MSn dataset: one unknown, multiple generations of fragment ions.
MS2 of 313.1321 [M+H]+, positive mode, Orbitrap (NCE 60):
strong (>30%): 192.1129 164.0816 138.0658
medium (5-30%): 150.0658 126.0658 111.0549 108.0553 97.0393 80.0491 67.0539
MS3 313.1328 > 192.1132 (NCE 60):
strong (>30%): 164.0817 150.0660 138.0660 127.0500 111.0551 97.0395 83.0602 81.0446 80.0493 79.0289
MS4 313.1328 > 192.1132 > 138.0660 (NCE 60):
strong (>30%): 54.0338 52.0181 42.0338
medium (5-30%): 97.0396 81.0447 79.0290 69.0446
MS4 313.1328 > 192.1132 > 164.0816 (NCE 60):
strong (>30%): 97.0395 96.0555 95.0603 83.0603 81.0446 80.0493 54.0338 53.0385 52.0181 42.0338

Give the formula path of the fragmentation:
C13H21N4O3S+ -(C3H7NO2S)-> C10H14N3O+ -(C4H6)-> C6H8N3O+
C13H21N4O3S+ -(C3H7NO2S)-> C10H14N3O+ -(C2H4)-> C8H10N3O+
1. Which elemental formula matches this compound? C13H20N4O3S
2. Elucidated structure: S(=O)(=O)(NC1CCCN(c2nccnc2OC)C1)C1CC1
